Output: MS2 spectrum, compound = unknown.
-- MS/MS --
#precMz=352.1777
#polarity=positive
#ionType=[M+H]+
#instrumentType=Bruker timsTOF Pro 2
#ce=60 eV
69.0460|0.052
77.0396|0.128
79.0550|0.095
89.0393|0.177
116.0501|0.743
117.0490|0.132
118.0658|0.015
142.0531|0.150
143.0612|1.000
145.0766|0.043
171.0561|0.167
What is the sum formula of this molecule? C19H21N5O2. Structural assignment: O=C(NC1CC(Cn2cccn2)CC1O)c1cccc(-c2ccn[nH]2)c1.
